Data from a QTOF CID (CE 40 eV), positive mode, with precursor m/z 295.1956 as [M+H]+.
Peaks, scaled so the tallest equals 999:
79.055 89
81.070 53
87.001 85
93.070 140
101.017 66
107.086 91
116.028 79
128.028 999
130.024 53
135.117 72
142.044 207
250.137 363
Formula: C15H26N4S
Which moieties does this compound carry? tertiary amine, aniline nitrogen, piperidine
SMILES: CN(C)C1CCC2(CC1)CCN(c1nc(C)ns1)CC2
